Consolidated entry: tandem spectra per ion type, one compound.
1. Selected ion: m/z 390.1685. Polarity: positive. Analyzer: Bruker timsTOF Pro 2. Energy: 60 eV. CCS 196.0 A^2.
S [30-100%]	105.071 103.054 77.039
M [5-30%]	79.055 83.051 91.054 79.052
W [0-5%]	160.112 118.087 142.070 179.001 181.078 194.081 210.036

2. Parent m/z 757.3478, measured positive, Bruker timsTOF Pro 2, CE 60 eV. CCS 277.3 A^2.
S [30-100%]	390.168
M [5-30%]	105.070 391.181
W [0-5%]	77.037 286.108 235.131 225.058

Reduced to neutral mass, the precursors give 367.1793 from 390.1685 as [M+Na]+, 367.1793 from 757.3478 as [2M+Na]+.
Formula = C22H25NO4
Fragments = from the [M+Na]+ precursor, 105.071 C8H9+, 103.054 C8H7+, 83.051 C5H7O+, 79.055 C6H7+, 77.039 C6H5+
Smiles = c1(C2CN(C(=O)C(C)OCc3ccccc3C)CC2C(=O)O)ccccc1
